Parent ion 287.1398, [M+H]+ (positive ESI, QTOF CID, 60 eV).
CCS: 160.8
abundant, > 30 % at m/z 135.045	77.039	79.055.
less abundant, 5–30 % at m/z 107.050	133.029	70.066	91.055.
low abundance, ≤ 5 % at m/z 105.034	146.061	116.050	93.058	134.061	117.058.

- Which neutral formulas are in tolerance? C7H20FN6O3P (+2.3 ppm), C16H18N2O3 (+2.7 ppm), C8H22N4O5S (+5.0 ppm), C12H24ClFO4 (-7.7 ppm), C9H23FN4OS2 (+9.8 ppm); 31 CHNOPSFCl formulas within 10 ppm
- Give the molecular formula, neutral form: C16H18N2O3
- Anything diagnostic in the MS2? 105.034 = benzoyl, 91.055 = benzyl/tropylium, 77.039 = phenyl, 70.066 = pyrrolinium (proline/pyrrolidine immonium)
- Deduced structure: Cc1cc(C2CCCN2Cc2ccccc2C(=O)O)no1
